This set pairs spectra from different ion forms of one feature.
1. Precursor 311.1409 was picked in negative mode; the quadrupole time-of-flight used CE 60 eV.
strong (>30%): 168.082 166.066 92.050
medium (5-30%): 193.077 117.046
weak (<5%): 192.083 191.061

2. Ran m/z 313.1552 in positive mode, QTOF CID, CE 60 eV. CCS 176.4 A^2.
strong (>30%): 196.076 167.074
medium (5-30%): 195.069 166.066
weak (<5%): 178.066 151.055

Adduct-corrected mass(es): 312.1482 from 311.1409 as [M-H]-, 312.1479 from 313.1552 as [M+H]+.
FORMULA	C18H20N2O3
FRAGMENTS	from the [M-H]- precursor, 193.077 C13H9N2-; 168.082 C12H10N-; 166.066 C12H8N-; 117.046 C7H5N2-; 92.050 C6H6N-
SMILES	O=C(NCC1(O)CCOC1)c1ccccc1Nc1ccccc1
NAME	N-[(3-hydroxyoxolan-3-yl)methyl]-2-(phenylamino)benzamide
